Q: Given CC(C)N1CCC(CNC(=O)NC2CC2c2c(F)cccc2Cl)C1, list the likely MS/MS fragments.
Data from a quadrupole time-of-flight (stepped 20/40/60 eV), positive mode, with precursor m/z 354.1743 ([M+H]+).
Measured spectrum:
> 30 %: 127.087 [C6H11N2O+],169.134 [C9H17N2O+],354.175 [C18H26ClFN3O+]
5–30 %: 82.066 [C5H8N+],84.081 [C5H10N+],124.113 [C8H14N+],126.128 [C8H16N+],133.045 [C9H6F+],134.053 [C9H7F+],143.155 [C8H19N2+]
≤ 5 %: 143.007 [C7H5ClF+],169.022 [C9H7ClF+],186.048 [C9H10ClFN+]
